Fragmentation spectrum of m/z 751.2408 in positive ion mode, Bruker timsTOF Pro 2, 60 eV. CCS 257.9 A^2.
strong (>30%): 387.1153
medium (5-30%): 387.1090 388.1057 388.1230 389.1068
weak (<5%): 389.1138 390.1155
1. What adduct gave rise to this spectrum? [2M+Na]+
2. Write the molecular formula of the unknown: C21H20N2O2S
